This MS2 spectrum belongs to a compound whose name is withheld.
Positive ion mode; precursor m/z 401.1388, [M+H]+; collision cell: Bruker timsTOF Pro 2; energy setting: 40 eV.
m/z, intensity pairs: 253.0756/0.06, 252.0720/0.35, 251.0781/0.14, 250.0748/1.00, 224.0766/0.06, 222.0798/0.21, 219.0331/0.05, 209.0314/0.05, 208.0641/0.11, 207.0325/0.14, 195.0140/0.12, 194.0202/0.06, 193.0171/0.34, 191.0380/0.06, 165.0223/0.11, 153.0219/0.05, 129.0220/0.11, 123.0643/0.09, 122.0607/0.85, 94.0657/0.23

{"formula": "C20H21ClN4O3", "smiles": "CCN(CC(=O)Nc1ccccc1OC)Cc1cc(=O)n2cc(Cl)ccc2n1"}
